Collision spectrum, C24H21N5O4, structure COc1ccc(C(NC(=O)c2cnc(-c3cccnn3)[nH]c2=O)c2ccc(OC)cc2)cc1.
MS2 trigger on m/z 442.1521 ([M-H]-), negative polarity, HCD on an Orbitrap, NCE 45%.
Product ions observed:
41.9983:59 (CNO-)
95.0249:71 (C4H3N2O-)
144.0440:388 (C7H4N4-)
172.0389:999 (C8H4N4O-)
173.0467:682 (C8H5N4O-)
200.0336:124 (C9H4N4O2-)
212.0713:75
216.0524:56 (C9H6N5O2-)
226.0869:311 (C14H12NO2-)
320.0778:334 (C16H10N5O3-)
412.1040:246 (C22H14N5O4-)
442.1507:342 (C24H20N5O4-)
